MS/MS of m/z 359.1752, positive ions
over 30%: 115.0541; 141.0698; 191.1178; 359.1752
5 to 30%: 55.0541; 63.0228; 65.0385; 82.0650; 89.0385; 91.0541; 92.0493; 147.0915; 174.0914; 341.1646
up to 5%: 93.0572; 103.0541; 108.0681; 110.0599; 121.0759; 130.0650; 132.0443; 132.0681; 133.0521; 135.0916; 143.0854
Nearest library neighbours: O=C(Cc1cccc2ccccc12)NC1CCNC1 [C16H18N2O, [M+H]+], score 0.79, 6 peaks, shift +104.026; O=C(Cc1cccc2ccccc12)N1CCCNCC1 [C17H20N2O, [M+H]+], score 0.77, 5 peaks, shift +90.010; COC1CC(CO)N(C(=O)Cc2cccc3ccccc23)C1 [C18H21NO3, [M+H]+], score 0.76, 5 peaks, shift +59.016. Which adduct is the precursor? [M+H]+. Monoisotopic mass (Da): 358.1681. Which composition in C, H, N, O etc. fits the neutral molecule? C23H22N2O2. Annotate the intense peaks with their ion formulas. 191.1178 C11H15N2O+, 147.0915 C9H11N2+, 141.0698 C11H9+, 115.0541 C9H7+, 55.0541 C4H7+. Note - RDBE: 14. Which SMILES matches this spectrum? O=C(Cc1cccc2ccccc12)Nc1cccc(N2CCCCC2=O)c1. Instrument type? Orbitrap ID-X, MSn scans merged into one pseudo-MS2. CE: merged NCE 20/40/45/60.
